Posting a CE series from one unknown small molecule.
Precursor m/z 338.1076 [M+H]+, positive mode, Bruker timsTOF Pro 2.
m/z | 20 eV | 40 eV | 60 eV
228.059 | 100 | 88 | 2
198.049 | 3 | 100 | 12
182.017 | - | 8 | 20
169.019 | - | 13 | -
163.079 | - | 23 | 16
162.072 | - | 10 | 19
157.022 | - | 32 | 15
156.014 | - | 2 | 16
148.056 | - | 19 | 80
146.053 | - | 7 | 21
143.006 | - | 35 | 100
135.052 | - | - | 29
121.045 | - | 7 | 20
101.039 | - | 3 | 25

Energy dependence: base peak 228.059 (C11H12ClFNO+) at low CE -> 143.006 (C7H5ClF+) at high CE.
Fragments	228.059 C11H12ClFNO+; 198.049 C10H10ClFN+; 182.017 C9H6ClFN+; 163.079 C10H10FN+; 162.072 C10H9FN+; 157.022 C8H7ClF+; 156.014 C8H6ClF+; 148.056 C9H7FN+
Formula	C16H17ClFN3O2
Smiles	Fc1ccc(C2CN(Cc3noc(C4CC4)n3)CCO2)cc1Cl
